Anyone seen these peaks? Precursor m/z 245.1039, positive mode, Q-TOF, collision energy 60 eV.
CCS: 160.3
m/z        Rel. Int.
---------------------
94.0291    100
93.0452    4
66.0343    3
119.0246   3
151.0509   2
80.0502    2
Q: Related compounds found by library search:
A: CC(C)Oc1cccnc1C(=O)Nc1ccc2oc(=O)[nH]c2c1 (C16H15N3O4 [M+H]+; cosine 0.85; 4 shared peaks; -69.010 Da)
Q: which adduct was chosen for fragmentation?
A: [M+H]+
Q: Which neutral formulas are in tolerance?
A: C12H12N4O2 (+2.4 ppm), C11H17ClN2O2 (-5.0 ppm), C6H14F2N4O4 (-6.9 ppm); 16 CHNOPSFCl formulas within 10 ppm
Q: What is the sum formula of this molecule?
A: C12H12N4O2
Q: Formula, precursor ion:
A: C12H13N4O2+
Q: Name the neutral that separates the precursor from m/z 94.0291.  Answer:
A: C7H9N3O
Q: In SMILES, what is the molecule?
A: COC(=O)c1cncc(NCc2cncnc2)c1
